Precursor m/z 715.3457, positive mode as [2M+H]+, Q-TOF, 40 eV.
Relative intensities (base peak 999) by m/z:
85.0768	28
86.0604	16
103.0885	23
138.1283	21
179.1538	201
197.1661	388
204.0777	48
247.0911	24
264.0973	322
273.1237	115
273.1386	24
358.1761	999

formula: C19H23N3O4
groups: amide, benzene ring, piperazine
smiles: CC(=O)N1CCN(C(=O)c2ccc3oc(=O)[nH]c3c2)CC12CCCCC2
